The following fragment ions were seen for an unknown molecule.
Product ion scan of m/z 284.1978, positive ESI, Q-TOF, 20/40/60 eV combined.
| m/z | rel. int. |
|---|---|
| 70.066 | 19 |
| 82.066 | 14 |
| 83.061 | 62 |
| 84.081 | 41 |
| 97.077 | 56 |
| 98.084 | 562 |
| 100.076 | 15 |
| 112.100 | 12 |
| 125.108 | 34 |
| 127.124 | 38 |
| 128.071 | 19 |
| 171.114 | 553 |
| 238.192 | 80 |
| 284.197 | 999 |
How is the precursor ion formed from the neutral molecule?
[M+H]+
Deduce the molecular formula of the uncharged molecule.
C14H25N3O3
Write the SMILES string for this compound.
N1(C(=O)CN2CCN(C(C)C(=O)O)CC2)CCCCC1
